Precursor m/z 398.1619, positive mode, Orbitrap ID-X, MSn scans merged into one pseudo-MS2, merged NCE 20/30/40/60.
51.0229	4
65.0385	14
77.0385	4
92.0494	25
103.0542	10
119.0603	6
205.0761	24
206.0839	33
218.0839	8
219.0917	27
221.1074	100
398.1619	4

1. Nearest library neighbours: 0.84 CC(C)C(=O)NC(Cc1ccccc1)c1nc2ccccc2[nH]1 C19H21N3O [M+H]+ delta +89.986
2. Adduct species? [M+H]+
3. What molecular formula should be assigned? C23H19N5O2
4. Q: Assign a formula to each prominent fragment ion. 221.1074 C15H13N2+, 219.0917 C15H11N2+, 218.0839 C15H10N2+, 119.0603 C7H7N2+, 103.0542 C8H7+
5. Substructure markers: 77.0385 = phenyl
6. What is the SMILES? C(Cc1ccccc1)(NC(=O)c1cc(-c2ccco2)[nH]n1)c1nc2ccccc2[nH]1
